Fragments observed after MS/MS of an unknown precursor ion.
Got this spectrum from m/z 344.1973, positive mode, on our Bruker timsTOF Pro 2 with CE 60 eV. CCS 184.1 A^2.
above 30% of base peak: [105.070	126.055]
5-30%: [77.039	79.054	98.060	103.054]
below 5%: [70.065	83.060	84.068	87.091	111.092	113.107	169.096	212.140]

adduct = [M+H]+
formula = C19H25N3O3
smiles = Cc1ccccc1CC(=O)N1CCN(CCN2C(=O)CCC2=O)CC1
